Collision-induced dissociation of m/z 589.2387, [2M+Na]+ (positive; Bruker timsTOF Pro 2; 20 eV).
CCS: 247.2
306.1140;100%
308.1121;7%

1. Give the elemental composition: C14H21NO3S
2. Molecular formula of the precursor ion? C28H42N2NaO6S2+
3. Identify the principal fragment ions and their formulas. 306.1140 C14H21NNaO3S+
4. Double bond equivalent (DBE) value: 5
